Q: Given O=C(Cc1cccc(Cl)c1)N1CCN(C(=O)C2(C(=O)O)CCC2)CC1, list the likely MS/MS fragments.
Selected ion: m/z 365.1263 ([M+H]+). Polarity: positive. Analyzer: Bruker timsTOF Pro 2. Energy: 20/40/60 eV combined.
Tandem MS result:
71.0610 → 5
81.0342 → 6 C5H5O+
87.0924 → 58 C4H11N2+
99.0449 → 13 C5H7O2+
113.0716 → 29 C5H9N2O+
123.0925 → 5
125.0157 → 100 C7H6Cl+
151.1234 → 10 C9H15N2+
167.1186 → 11 C9H15N2O+
169.1343 → 11 C9H17N2O+
195.1134 → 17 C10H15N2O2+
213.1240 → 17 C10H17N2O3+
222.0689 → 18 C12H13ClNO+
239.0953 → 85 C12H16ClN2O+
265.0744 → 12 C13H14ClN2O2+
303.1269 → 5 C17H20ClN2O+
319.1219 → 41 C17H20ClN2O2+
321.1381 → 15 C17H22ClN2O2+
347.1166 → 52 C18H20ClN2O3+
365.1271 → 29 C18H22ClN2O4+
Ion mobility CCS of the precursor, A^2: 184.5
